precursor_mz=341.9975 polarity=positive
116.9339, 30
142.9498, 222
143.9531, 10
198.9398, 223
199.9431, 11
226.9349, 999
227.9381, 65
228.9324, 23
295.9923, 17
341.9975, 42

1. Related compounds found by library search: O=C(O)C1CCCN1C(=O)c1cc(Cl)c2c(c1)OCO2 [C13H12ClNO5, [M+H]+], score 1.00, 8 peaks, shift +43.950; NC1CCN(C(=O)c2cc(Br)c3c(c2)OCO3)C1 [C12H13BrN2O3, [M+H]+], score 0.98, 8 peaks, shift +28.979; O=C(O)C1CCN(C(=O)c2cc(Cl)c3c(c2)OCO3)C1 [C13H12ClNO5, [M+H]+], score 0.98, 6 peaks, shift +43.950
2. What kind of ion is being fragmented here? [M+H]+
3. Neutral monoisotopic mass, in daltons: 340.9899
4. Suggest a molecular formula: C13H12BrNO5
5. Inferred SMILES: O=C(O)C1CCCN1C(=O)c1cc(Br)c2c(c1)OCO2
6. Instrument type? Bruker timsTOF Pro 2
7. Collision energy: stepped 20/40/60 eV
8. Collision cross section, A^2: 166.0
